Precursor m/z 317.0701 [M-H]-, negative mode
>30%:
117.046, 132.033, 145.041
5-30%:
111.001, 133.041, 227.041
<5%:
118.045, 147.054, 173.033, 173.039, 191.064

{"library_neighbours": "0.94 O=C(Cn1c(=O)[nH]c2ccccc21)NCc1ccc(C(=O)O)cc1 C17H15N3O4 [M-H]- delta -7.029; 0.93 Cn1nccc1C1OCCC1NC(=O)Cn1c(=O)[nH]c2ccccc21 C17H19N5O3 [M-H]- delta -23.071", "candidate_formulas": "C11H12F2N4O5 (-0.6 ppm), C16H15ClN2O3 (+0.8 ppm), C16H15ClF4 (-7.7 ppm); 76 CHNOPSFCl formulas within 10 ppm", "formula": "C16H15ClN2O3", "smiles": "COC(=O)CNc1ccccc1NC(=O)c1ccc(Cl)cc1", "instrument": "Bruker timsTOF Pro 2", "collision_energy": "60 eV", "ccs": "174.6"}
